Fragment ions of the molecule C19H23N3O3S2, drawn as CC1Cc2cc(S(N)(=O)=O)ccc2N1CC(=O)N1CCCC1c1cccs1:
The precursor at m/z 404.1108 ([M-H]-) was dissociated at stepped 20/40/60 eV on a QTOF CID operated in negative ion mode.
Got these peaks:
77.966	2
116.049	6
131.058	2
131.061	2
195.024	100
210.047	24
404.111	87
CCS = 196.9
